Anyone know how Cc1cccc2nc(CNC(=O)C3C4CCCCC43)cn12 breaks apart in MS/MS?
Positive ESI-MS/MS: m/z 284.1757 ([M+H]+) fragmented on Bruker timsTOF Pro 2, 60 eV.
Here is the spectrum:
77.039:8[C6H5+] 79.055:9[C6H7+] 91.055:4[C7H7+] 92.050:19[C6H6N+] 95.086:9[C7H11+] 117.045:20[C7H5N2+] 119.061:49[C7H7N2+] 145.077:100[C9H9N2+]
